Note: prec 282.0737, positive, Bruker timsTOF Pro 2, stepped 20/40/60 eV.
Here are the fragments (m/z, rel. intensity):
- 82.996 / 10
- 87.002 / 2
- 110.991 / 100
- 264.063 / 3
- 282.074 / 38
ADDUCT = [M+H]+
NEUTRAL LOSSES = H2O (water) to 264.063
FORMULA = C12H15N3OS2
SMILES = CC(C)(C)c1nnc(CNC(=O)c2ccsc2)s1
NAME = N-[(5-tert-butyl-1,3,4-thiadiazol-2-yl)methyl]thiophene-3-carboxamide
